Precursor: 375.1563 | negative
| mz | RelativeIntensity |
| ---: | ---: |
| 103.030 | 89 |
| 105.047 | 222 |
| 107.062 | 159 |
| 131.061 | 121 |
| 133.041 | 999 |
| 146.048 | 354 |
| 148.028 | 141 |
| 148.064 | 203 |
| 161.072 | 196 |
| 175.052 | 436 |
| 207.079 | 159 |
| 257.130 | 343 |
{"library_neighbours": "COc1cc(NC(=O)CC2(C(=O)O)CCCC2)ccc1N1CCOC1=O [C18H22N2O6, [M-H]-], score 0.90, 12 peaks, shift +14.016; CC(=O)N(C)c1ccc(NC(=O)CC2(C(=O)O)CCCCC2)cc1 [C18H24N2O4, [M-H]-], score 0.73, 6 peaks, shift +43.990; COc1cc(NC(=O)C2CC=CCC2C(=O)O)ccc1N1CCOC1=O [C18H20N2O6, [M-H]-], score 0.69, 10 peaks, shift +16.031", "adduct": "[M-H]-", "neutral_mass": "376.1634", "formula": "C19H24N2O6", "fragments": "257.130 C15H17N2O2-, 175.052 C9H7N2O2-, 146.048 C8H6N2O-, 133.041 C7H5N2O-, 105.047 C6H5N2-", "groups": "carboxylic acid, amide, methoxy, carbamate, benzene ring", "smiles": "COc1cc(NC(=O)CC2(C(=O)O)CCCCC2)ccc1N1CCOC1=O", "instrument": "Bruker timsTOF Pro 2", "collision_energy": "60 eV", "ccs": "198.4"}
